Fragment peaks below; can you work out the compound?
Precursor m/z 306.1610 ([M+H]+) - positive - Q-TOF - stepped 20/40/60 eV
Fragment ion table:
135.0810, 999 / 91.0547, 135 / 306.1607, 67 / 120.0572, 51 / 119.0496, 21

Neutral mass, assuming [M+H]+: 306.1610 - 1.0073 = 305.1537 Da.
Mass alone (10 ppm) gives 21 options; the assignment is C19H19N3O, error +3.0 ppm, RDBE 12.
Annotated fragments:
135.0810 C9H11O+, loss of C10H9N3
91.0547 C7H7+, loss of C12H13N3O; benzyl/tropylium
We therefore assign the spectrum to COc1ccc(CNc2ccc(-c3ccccc3)nn2)cc1C, a compound of formula C19H19N3O.
